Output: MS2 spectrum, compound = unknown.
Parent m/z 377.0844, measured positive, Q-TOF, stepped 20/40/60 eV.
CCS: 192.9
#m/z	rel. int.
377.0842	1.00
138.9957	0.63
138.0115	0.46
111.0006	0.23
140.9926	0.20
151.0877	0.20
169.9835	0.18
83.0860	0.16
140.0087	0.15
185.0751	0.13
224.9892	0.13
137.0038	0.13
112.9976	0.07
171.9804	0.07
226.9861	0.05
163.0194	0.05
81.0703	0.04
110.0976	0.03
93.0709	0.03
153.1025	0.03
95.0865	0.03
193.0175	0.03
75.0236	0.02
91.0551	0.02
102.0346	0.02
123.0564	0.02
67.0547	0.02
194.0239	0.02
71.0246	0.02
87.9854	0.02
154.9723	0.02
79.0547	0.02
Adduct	[M+H]+
Formula	C17H17ClN4O2S
Smiles	Clc1ccc(-c2nc(CSc3nnc(C4CCCCC4)o3)no2)cc1
